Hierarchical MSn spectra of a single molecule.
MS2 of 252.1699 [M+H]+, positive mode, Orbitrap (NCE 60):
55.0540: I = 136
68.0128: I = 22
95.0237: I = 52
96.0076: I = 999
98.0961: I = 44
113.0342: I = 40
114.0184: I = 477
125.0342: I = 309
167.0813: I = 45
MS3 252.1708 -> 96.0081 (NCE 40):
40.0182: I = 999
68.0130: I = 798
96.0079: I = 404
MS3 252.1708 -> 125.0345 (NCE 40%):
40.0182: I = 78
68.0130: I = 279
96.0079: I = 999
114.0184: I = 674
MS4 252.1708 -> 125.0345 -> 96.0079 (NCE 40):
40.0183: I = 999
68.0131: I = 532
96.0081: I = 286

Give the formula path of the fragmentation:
C13H22N3O2+ -(C9H20N2)-> C4H2NO2+
C13H22N3O2+ -(C8H17N)-> C5H5N2O2+ -(CH3N)-> C4H2NO2+
Which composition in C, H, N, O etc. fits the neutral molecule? C13H21N3O2. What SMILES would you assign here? CC(CNC(=O)c1cocn1)CN1CCCCC1.
